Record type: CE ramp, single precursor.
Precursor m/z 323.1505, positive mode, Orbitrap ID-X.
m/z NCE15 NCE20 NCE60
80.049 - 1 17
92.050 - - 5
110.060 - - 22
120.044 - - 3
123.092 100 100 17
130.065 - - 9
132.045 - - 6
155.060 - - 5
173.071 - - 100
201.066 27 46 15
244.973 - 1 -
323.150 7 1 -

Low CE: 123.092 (C7H11N2+) most intense. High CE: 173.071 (C10H9N2O+) most intense.
1. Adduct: [M+H]+
2. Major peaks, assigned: 201.066 C11H9N2O2+, 173.071 C10H9N2O+, 123.092 C7H11N2+, 80.049 C5H6N+
3. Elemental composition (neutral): C18H18N4O2
4. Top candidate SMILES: CN(Cc1ccccn1)C(=O)CCc1nc2ccccc2c(=O)[nH]1
